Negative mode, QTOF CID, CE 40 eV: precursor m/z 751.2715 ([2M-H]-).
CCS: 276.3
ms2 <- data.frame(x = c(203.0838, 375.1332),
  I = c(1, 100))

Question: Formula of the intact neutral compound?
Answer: C20H19F3N2O2
